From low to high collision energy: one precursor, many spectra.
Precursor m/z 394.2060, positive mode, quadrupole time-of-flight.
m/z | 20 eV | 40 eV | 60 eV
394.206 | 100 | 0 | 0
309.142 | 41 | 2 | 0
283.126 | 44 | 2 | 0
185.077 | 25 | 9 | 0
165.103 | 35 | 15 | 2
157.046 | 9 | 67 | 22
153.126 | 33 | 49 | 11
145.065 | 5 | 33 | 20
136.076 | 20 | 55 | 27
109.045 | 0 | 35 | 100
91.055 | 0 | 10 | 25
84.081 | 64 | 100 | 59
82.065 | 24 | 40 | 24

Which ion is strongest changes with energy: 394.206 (C19H26F2N5O2+) at the low end, 109.045 (C7H6F+) at the high end.
ADDUCT: [M+H]+
FORMULA: C19H25F2N5O2
SMILES: C1CNCCC1n1nnc(C(=O)NC(CC)c2ccccc2OC(F)F)c1C
